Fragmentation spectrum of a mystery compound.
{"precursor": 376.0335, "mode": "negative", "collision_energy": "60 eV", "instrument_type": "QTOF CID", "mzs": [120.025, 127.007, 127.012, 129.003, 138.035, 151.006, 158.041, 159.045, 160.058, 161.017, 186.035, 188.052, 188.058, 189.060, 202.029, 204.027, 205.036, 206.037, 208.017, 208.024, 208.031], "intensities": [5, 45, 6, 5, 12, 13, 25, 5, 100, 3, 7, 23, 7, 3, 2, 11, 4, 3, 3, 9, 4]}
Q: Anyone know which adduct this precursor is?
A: [M-H]-
Q: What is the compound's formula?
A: C17H13ClFN3O2S
Q: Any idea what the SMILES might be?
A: Cc1sc(=O)n(CC(=O)Nc2ccc(Cl)cn2)c1-c1ccc(F)cc1
